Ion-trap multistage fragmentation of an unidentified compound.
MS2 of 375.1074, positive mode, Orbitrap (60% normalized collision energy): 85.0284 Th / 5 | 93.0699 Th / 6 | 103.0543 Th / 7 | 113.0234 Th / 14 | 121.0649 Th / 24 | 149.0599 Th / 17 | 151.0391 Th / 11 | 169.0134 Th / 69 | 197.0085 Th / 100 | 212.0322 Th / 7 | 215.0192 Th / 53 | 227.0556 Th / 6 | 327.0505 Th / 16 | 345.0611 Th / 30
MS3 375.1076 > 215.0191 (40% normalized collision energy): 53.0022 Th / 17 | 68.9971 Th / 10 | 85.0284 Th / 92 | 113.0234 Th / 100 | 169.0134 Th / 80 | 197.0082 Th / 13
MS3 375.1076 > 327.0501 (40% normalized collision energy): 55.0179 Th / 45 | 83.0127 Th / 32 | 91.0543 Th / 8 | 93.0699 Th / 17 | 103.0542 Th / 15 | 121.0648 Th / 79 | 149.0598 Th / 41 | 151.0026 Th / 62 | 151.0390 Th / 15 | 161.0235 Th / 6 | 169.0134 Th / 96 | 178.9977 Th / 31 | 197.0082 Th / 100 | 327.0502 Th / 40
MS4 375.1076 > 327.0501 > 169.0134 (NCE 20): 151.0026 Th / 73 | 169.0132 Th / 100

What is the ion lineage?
C19H19O8+ -(C2H8O)-> C17H11O7+
- Precursor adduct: [M+H]+
- Elemental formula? C19H18O8
- What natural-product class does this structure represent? Shikimates and Phenylpropanoids; Flavonoids; Flavones
- Compound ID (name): Skullcapflavone II
- Putative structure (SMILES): COc1cccc(O)c1-c1cc(=O)c2c(O)c(OC)c(OC)c(OC)c2o1
